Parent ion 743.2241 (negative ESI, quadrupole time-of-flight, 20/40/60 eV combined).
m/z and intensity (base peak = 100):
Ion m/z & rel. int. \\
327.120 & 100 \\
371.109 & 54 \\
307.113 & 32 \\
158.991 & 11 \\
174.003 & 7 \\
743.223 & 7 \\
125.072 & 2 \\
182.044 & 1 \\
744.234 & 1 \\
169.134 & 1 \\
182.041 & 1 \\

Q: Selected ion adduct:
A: [2M-H]-
Q: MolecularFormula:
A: C16H21FN2O5S
Q: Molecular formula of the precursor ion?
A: C32H41F2N4O10S2-
Q: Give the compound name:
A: 2-fluoro-4-{[3-(2-methylpropanamido)piperidin-1-yl]sulfonyl}benzoic acid
Q: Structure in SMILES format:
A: CC(C)C(=O)NC1CCCN(S(=O)(=O)c2ccc(C(=O)O)c(F)c2)C1
